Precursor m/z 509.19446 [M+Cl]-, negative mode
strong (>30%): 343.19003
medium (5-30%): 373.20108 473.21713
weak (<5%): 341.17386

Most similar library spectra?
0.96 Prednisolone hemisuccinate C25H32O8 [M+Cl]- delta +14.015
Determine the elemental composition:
C26H34O8
Which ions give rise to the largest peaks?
473.21713 C26H33O8-, 373.20108 C22H29O5-
What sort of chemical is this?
Lipids and lipid-like molecules > Steroids and steroid derivatives > Pregnane steroids
Structure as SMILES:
CC1CC2C(C(O)CC3(C)C2CCC3(O)C(=O)COC(=O)CCC(=O)O)C2(C)C=CC(=O)C=C12
Name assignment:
Methylprednisolone hemisuccinate
Instrument:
Orbitrap ID-X
CE:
20% (normalized)
